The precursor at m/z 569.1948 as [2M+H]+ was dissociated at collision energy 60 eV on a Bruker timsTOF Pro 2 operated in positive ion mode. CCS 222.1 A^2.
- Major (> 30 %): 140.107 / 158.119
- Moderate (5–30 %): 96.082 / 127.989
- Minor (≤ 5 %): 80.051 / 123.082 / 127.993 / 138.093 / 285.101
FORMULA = C13H17ClN2O3
SMILES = O=C(O)CCC1CCCN(C(=O)c2cc(Cl)c[nH]2)C1
NAME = 3-[1-(4-chloro-1H-pyrrole-2-carbonyl)piperidin-3-yl]propanoic acid
